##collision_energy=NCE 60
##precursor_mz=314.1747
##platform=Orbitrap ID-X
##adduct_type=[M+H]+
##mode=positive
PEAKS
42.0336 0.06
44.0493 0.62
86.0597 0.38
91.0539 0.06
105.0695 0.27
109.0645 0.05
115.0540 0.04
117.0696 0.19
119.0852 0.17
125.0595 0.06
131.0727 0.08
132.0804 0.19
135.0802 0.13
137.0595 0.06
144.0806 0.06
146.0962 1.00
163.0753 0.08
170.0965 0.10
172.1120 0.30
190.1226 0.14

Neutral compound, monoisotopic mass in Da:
313.1678
How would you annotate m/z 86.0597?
C4H8NO+
What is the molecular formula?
C19H23NO3
Q: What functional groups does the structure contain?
alcohol; methoxy; tertiary amine; benzene ring
Proposed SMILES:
COc1cccc(OCC(O)CN2CCc3ccccc3C2)c1
